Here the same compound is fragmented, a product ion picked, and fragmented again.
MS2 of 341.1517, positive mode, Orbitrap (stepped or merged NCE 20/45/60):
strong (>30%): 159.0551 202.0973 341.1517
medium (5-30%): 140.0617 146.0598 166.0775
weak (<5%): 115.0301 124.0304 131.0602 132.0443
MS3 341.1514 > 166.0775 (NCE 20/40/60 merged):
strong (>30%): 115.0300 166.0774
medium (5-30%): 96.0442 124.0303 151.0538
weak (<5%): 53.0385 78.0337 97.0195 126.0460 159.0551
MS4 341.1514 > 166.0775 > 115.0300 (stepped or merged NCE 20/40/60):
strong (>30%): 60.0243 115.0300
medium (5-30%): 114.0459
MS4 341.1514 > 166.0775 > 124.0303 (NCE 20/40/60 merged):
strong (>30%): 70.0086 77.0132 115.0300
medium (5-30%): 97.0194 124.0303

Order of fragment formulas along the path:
C17H18FN6O+ -(C9H9N3O)-> C8H9FN3+ -(CH6FN)-> C7H3N2+
C17H18FN6O+ -(C9H9N3O)-> C8H9FN3+ -(C3H6)-> C5H3FN3+
- Give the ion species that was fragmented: [M+H]+
- Identify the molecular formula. C17H17FN6O
- What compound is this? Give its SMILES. Cn1c(N2CCN(c3ncc(F)cn3)CC2)nc2ccccc2c1=O
